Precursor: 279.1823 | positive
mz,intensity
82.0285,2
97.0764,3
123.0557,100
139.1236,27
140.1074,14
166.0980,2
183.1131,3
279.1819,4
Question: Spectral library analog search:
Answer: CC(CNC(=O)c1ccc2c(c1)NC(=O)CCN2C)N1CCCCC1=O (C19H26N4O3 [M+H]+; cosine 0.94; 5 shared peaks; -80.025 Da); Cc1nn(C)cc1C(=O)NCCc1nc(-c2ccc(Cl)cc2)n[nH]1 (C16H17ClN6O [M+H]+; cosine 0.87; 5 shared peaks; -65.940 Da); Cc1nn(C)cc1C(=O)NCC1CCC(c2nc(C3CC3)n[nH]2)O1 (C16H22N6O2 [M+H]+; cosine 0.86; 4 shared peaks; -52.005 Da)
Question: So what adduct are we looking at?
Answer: [M+H]+
Question: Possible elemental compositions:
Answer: C14H22N4O2 (+2.7 ppm), C13H27ClN2O2 (-3.9 ppm), C11H26N4O2S (-9.4 ppm); 8 CHNOPSFCl formulas within 10 ppm
Question: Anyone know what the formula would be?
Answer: C14H22N4O2
Question: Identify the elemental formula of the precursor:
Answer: C14H23N4O2+
Question: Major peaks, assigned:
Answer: 183.1131 C9H15N2O2+; 140.1074 C8H14NO+; 139.1236 C8H15N2+; 123.0557 C6H7N2O+
Question: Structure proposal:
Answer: Cc1c(C(=O)NCCN2CCCCCC2=O)cnn1C
Question: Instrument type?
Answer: Bruker timsTOF Pro 2
Question: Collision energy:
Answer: stepped 20/40/60 eV
Question: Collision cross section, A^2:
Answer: 166.8
